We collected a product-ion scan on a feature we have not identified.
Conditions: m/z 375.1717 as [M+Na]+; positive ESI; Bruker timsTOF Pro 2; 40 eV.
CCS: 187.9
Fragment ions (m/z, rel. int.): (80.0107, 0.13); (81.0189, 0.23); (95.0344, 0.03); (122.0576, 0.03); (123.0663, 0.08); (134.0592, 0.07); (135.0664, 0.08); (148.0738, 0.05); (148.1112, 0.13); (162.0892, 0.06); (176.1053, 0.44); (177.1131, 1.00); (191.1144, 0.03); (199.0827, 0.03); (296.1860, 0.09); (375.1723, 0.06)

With [M+Na]+ as the ion type, we get M = 375.1717 - 22.9892 = 352.1825.
There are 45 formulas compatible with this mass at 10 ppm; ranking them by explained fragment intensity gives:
C18H28N2O3S +1.2 ppm, 100%
C16H25FN6S -5.9 ppm, 100%
C18H25FN2O4 +7.5 ppm, 100%
Explained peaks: C18H28N2O3S ties C16H25FN6S. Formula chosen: C18H28N2O3S (+1.2 ppm, RDBE 6).
Peak-by-peak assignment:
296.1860 C17H25N2NaO+, loss of CH3O2S
177.1131 C9H16NNaO+, loss of C9H12NO2S
176.1053 C9H15NNaO+, loss of C9H13NO2S
162.0892 C8H13NNaO+, loss of C10H15NO2S
148.1112 C10H14N+, loss of C8H14NNaO3S
135.0664 C6H10NNaO+, loss of C12H18NO2S
123.0663 C5H10NNaO+, loss of C13H18NO2S
81.0189 C2H4NNaO+, loss of C16H24NO2S
80.0107 C2H3NNaO+, loss of C16H25NO2S
Pieces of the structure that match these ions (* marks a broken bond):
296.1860 *N(CC(=O)N(C)C1CCCCCC1)c1ccccc1C
177.1131 *C(=O)N(C)C1CCCCCC1
176.1053 *C(=O)N(C)C1CCCCCC1
162.0892 *C(=O)N(*)C1CCCCCC1
Correct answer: Cc1ccccc1N(CC(=O)N(C)C1CCCCCC1)S(C)(=O)=O with formula C18H28N2O3S
